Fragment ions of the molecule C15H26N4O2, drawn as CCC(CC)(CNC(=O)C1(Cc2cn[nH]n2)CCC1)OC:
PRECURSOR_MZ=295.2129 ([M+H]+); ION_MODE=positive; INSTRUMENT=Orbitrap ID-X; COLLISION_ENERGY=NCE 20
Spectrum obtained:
55.054; 37 (C4H7+)
83.086; 23 (C6H11+)
100.112; 516 (C6H14N+)
108.081; 136 (C7H10N+)
136.087; 125 (C7H10N3+)
153.102; 33
164.082; 1000 (C8H10N3O+)
181.109; 29 (C8H13N4O+)
245.176; 28 (C14H21N4+)
263.187; 633 (C14H23N4O+)
